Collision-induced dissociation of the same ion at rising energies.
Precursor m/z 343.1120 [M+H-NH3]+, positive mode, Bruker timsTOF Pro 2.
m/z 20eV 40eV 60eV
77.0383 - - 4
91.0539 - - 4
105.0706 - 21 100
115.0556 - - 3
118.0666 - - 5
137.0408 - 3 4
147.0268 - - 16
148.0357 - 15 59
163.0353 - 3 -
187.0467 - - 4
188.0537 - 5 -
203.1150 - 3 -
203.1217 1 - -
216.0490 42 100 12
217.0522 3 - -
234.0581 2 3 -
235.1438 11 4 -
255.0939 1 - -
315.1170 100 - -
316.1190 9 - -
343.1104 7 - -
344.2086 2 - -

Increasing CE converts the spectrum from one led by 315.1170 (C17H19N2O2S+) to one led by 105.0706 (C8H9+).
What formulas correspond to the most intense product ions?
315.1170 C17H19N2O2S+, 216.0490 C12H10NOS+, 105.0706 C8H9+
Molecular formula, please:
C18H21N3O3S
Structure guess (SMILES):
s1cc(C(=O)N2CCOC(C)C2C(N)=O)nc1Cc1ccc(C)cc1
Assigned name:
(2R,3S)-2-methyl-4-{2-[(4-methylphenyl)methyl]-1,3-thiazole-4-carbonyl}morpholine-3-carboxamide
